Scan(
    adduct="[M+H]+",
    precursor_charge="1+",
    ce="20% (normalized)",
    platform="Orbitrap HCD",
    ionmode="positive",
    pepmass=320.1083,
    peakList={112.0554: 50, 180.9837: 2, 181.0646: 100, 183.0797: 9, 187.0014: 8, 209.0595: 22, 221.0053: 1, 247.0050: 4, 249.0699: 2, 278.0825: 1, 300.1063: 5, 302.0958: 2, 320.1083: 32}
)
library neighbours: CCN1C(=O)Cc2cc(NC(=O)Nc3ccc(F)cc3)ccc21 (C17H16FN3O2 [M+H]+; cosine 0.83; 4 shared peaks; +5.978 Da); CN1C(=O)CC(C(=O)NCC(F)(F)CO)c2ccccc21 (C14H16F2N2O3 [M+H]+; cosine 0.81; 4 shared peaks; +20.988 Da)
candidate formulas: C20H14FNO2 (+0.5 ppm), C15H15ClFN5 (+3.2 ppm), C8H17F3N5O3P (-3.4 ppm), C10H20F2NO6P (+4.4 ppm); 30 CHNOPSFCl formulas within 5 ppm
formula: C20H14FNO2
groups: amide, benzene ring, furan, aryl fluoride
smiles: c1cccc2c1ccc1occ(CC(=O)Nc3ccccc3F)c12
